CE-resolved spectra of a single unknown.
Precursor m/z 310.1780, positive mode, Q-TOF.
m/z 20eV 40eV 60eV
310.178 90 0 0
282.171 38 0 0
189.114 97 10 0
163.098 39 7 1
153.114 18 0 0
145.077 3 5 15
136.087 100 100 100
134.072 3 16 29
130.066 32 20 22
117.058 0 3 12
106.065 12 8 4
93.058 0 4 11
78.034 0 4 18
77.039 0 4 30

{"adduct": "[M+H]+", "fragments": "189.114 C10H13N4+, 163.098 C8H11N4+, 153.114 C7H13N4+, 136.087 C7H10N3+, 134.072 C7H8N3+, 77.039 C6H5+", "formula": "C16H19N7", "smiles": "Cc1nc2n(n1)CC(NCc1cn(-c3ccccc3)nn1)CC2", "name": "2-methyl-N-[(1-phenyl-1H-1,2,3-triazol-4-yl)methyl]-5H,6H,7H,8H-[1,2,4]triazolo[1,5-a]pyridin-6-amine"}
